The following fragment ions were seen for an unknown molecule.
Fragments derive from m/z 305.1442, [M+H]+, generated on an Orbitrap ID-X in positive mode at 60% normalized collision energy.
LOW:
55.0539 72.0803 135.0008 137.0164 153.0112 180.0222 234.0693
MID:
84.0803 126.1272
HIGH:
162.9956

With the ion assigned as [M+H]+, the free molecule has mass 305.1442 - 1.0073 = 304.1369.
Accurate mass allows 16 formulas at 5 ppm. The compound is C15H20N4OS (+3.8 ppm, 8 rings plus double bonds).
Assigned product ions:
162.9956 C7H3N2OS+, loss of C8H18N2
126.1272 C8H16N+, loss of C7H5N3OS
84.0803 C5H10N+, loss of C10H11N3OS
72.0803 C4H10N+, loss of C11H11N3OS
55.0539 C4H7+, loss of C11H14N4OS
Parts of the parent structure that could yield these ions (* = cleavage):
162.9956 *C(=O)c1ccc2nsnc2c1
126.1272 *CCCCN1CCCC1
84.0803 *CN1CCCC1
72.0803 *N1CCCC1
The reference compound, C(CCCN1CCCC1)NC(=O)c1ccc2nsnc2c1, has the formula C15H20N4OS.
